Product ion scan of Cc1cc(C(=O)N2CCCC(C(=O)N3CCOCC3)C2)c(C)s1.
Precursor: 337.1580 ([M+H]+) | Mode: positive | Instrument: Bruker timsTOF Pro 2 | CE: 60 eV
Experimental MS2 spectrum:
Abundant: 111.027 [C6H7S+] 139.022 [C7H7OS+]
Less abundant: 67.054 [C5H7+] 77.039 [C6H5+] 78.046 [C6H6+]
Low abundance: 65.039 [C5H5+] 70.995 85.011 113.022
Collision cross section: 179.8
